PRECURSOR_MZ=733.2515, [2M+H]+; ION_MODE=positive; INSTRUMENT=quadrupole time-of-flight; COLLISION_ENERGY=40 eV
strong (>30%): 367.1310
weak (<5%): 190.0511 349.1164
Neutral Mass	366.1216
Formula	C20H18N2O5
Fragments	190.0511 C10H8NO3+
Groups	carboxylic acid, amide, lactam, benzene ring
Smiles	c1cc2c(c(C(=O)N3CCc4c(cccc4C(=O)O)C3)c1)OC(C)C(=O)N2
